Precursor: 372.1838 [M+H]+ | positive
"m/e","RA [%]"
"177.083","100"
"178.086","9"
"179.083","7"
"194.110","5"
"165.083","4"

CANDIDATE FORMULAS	C10H24F2N9O2P (+1.8 ppm), C19H22FN5O2 (+2.1 ppm), C15H28ClF2N3O3 (-5.9 ppm), C17H21F4N5 (+8.7 ppm); 55 CHNOPSFCl formulas within 10 ppm
FORMULA	C19H22FN5O2
FRAGMENTS	194.110 C10H13FN3+, 179.083 C9H11N2O2+, 177.083 C10H10FN2+, 165.083 C9H10FN2+
SMILES	CC1Cc2c(C(=O)NCCc3nc4c(F)cccc4n3C)n[nH]c2C(C)O1
INSTRUMENT	Bruker timsTOF Pro 2
COLLISION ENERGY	40 eV
CCS	191.0
